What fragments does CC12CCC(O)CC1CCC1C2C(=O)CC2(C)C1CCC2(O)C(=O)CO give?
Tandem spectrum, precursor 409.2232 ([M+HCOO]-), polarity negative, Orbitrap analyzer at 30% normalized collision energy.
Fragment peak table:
w, below 5% at m/z 345.2053.
m, 5-30% at m/z 305.2109, 44.9978, 331.1901.
s, above 30% of base peak at m/z 333.2057.
